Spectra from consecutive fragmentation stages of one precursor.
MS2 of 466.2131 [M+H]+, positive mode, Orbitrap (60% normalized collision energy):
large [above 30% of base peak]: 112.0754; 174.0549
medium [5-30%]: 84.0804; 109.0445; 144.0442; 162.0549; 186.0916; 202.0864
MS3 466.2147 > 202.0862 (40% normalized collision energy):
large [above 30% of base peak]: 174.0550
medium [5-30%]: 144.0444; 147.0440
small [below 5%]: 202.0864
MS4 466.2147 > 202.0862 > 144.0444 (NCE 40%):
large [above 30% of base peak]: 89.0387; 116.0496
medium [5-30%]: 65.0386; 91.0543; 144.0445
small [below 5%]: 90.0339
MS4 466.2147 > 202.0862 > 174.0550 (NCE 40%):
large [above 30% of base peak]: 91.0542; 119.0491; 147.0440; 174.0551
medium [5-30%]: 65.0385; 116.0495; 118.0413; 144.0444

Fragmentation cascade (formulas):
C26H29FN3O4+ -(C14H17FN2O2)-> C12H12NO2+ -(C3H6O)-> C9H6NO+
C26H29FN3O4+ -(C14H17FN2O2)-> C12H12NO2+ -(C2H4)-> C10H8NO2+
{"formula": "C26H28FN3O4", "smiles": "Cc1ccc2c(c1)C(=O)N(CCCC(=O)N1CCC(C(=O)NCc3ccc(F)cc3)CC1)C2=O"}
